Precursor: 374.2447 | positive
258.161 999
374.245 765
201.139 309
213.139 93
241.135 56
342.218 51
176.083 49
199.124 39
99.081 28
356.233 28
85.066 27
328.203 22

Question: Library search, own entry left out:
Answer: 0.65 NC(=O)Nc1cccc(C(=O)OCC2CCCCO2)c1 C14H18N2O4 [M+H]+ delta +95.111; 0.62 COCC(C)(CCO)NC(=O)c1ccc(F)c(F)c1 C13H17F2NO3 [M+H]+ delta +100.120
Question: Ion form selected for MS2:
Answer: [M+H]+
Question: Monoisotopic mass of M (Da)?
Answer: 373.2365
Question: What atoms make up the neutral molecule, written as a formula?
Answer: C21H31N3O3
Question: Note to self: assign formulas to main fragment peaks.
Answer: 258.161 C15H20N3O+, 213.139 C14H17N2+, 201.139 C13H17N2+
Question: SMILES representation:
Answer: COCC(C)(CCO)NC(=O)Cn1c(C2CCCCC2)nc2ccccc21
Question: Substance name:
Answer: 2-(2-cyclohexyl-1H-1,3-benzodiazol-1-yl)-N-(4-hydroxy-1-methoxy-2-methylbutan-2-yl)acetamide
Question: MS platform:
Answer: Bruker timsTOF Pro 2
Question: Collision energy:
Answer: 40 eV
Question: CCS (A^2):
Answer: 193.6
